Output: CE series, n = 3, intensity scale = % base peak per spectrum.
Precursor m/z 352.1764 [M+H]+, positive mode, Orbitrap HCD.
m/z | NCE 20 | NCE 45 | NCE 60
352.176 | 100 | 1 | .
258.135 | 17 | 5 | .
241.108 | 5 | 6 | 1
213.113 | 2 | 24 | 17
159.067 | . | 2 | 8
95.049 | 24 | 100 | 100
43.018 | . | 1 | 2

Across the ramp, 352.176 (C19H22N5O2+) is the base peak at the low end and 95.049 (C6H7O+) at the high end.
1. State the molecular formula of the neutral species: C19H21N5O2
2. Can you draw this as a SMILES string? c12cc(N3CCC(C(=O)NCc4ccc(C)o4)CC3)cnc1nccn2
3. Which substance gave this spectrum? N-[(5-METHYLFURAN-2-YL)METHYL]-1-{PYRIDO[2,3-B]PYRAZIN-7-YL}PIPERIDINE-4-CARBOXAMIDE
